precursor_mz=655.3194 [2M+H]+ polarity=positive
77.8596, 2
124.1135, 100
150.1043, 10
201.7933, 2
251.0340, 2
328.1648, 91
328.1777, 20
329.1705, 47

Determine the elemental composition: C16H20F3N3O
Can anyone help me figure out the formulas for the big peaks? 124.1135 C8H14N+
Which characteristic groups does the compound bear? amide, primary amine, pyridine, trifluoromethyl
Which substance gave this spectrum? N-{1-aminospiro[2.5]octan-6-yl}-2-[4-(trifluoromethyl)pyridin-3-yl]acetamide
Identify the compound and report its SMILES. NC1CC12CCC(NC(=O)Cc1cnccc1C(F)(F)F)CC2
Instrument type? Bruker timsTOF Pro 2
Which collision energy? 40 eV
CCS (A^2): 238.0
